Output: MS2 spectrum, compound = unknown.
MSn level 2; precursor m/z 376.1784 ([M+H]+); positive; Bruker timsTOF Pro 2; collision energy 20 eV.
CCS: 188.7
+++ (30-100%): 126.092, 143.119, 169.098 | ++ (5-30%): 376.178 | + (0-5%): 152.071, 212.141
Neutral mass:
375.1707
Give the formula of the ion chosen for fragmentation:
C18H23FN5O3+
Interpreted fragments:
169.098 C8H13N2O2+, 143.119 C7H15N2O+, 126.092 C7H12NO+
Q: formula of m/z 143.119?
C7H15N2O+
Proposed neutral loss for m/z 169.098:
C10H10FN3O
Predicted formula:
C18H22FN5O3
DBE:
10
Groups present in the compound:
amide; urea; benzene ring; piperidine; aryl fluoride
Please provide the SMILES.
CC(NC(=O)N1CCCC(CC(N)=O)C1)c1nc(-c2cccc(F)c2)no1
Title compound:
3-(carbamoylmethyl)-N-{1-[3-(3-fluorophenyl)-1,2,4-oxadiazol-5-yl]ethyl}piperidine-1-carboxamide
